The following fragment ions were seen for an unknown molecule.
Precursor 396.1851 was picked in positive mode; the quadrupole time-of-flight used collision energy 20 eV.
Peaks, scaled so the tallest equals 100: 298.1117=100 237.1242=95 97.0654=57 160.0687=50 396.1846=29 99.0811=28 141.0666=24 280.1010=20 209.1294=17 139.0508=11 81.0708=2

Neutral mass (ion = [M+H]+): 396.1851 - 1.0073 = 395.1778 Da.
We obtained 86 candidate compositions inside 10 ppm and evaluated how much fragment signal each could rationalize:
C15H24F3N5O4 -0.5 ppm, 100%
C20H27ClFN3O2 +0.6 ppm, 100%
C18H23F2N5O3 +2.3 ppm, 100%
C11H26N9O5P -4.1 ppm, 100%
In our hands C18H23F2N5O3 and C15H24F3N5O4 covered the product ions equally; we went with C18H23F2N5O3 (+2.3 ppm, RDBE 9).
Here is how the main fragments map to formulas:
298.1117 C12H14F2N5O2+, loss of C6H10O
237.1242 C12H17N2O3+, loss of C6H7F2N3
160.0687 C6H8F2N3+, loss of C12H16N2O3
99.0811 C6H11O+, loss of C12H13F2N5O2
97.0654 C6H9O+, loss of C12H15F2N5O2
Assign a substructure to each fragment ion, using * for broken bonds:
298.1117 *Oc1c(C(=O)NCc2nccc(C(F)F)n2)c(C)nn1C
237.1242 *C(=O)c1c(C)nn(C)c1OCC1CCCCO1
160.0687 *NCc1nccc(C(F)F)n1
99.0811 *CC1CCCCO1
Note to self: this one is Cc1nn(C)c(OCC2CCCCO2)c1C(=O)NCc1nccc(C(F)F)n1, C18H23F2N5O3.
